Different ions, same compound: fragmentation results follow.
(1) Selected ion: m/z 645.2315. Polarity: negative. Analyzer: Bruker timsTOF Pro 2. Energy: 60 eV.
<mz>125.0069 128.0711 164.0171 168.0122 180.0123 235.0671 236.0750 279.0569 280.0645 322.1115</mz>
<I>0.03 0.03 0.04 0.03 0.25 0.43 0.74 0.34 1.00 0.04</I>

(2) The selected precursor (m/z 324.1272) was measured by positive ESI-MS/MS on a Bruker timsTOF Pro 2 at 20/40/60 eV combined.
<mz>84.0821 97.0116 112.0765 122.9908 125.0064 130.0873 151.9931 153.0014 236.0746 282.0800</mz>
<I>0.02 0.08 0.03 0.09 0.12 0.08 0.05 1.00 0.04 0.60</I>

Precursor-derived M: 323.1194 from 645.2315 as [2M-H]-; 323.1199 from 324.1272 as [M+H]+.
- Formula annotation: C16H21NO4S
- Which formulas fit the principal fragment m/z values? from the [2M-H]- precursor, 322.1115 C16H20NO4S-, 280.0645 C13H14NO4S-, 236.0750 C12H14NO2S-, 180.0123 C8H6NO2S-, 164.0171 C8H6NOS-
- Output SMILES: CC(C)S(=O)c1ccc(C(=O)N2CCC(C)(C(=O)O)C2)cc1
